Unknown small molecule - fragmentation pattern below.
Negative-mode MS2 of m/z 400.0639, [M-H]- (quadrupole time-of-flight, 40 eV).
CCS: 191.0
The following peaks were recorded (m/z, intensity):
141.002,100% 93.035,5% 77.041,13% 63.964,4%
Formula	C18H15F4NO3S
Smiles	O=C(NC1CC(S(=O)(=O)c2ccccc2)C1)c1ccc(F)c(C(F)(F)F)c1
